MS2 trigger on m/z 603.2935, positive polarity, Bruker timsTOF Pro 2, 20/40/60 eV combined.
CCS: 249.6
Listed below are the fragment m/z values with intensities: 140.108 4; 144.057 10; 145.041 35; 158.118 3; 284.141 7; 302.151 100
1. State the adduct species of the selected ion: [2M+H]+
2. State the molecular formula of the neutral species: C16H19N3O3
3. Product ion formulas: 302.151 C16H20N3O3+; 145.041 C8H5N2O+; 144.057 C8H6N3+
4. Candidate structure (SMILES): O=C(NC1CC(O)C12CCOCC2)c1c[nH]c2cccnc12
